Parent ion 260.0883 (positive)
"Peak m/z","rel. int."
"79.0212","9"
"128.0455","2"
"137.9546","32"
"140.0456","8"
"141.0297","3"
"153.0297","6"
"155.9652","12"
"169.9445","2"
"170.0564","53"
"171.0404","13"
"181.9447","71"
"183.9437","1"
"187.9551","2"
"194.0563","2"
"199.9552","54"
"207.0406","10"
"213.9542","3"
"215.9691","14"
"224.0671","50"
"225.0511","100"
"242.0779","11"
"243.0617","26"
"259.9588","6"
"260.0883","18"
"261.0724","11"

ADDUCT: [M+H]+
FORMULA: C9H13N3O6
INSTRUMENT: Orbitrap ID-X
COLLISION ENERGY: NCE 15
